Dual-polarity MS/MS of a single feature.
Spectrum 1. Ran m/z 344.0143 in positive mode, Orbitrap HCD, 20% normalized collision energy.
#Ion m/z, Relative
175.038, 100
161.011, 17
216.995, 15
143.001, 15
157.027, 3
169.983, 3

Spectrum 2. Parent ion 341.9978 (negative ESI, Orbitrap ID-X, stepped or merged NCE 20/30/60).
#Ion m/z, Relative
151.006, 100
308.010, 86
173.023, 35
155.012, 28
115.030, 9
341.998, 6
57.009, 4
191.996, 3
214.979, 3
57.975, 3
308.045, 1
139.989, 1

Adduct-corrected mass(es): 343.0070 from 344.0143 as [M+H]+; 343.0051 from 341.9978 as [M-H]-.
{"formula": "C12H11Cl2N5OS", "fragments": "from the [M-H]- precursor, 173.023 C5H6ClN4O-, 155.012 C5H4ClN4-, 57.009 CHN2O-", "smiles": "Cn1cc(Cl)c(C(=O)NNC(=S)Nc2cccc(Cl)c2)n1", "name": "2-[(4-chloro-1-methyl-1H-pyrazol-3-yl)carbonyl]-N-(3-chlorophenyl)hydrazinecarbothioamide"}
